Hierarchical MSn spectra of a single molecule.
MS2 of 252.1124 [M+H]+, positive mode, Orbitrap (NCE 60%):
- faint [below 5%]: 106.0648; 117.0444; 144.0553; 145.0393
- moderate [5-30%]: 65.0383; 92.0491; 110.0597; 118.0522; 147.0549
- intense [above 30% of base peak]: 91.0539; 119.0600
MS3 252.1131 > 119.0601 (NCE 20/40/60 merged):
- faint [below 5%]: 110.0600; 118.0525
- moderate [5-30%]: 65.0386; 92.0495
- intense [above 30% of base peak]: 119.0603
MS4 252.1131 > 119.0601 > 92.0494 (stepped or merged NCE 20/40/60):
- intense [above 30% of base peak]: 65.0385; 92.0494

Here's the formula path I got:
C15H14N3O+ -(C8H7NO)-> C7H7N2+ -(CHN)-> C6H6N+
formula	C15H13N3O
smiles	c1ccccc1CNC(=O)c1c[nH]c2ncccc12
